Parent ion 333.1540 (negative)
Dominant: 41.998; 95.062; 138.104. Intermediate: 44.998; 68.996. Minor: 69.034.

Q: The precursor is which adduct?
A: [M-H]-
Q: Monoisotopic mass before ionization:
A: 334.1617
Q: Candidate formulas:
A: C19H24ClFN2 (+0.2 ppm), C12H18N10O2 (-0.4 ppm), C14H21F3N4O2 (-1.1 ppm); 17 CHNOPSFCl formulas within 5 ppm
Q: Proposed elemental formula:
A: C14H21F3N4O2
Q: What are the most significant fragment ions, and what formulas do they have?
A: 138.104 C7H12N3-, 95.062 C5H7N2-, 69.034 C4H5O-, 68.996 CF3-, 41.998 CNO-
Q: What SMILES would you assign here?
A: C(c1cc(C)[nH]n1)C(C)NC(=O)N1CCC(O)(C(F)(F)F)CC1
Q: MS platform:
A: Orbitrap ID-X
Q: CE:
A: NCE 60
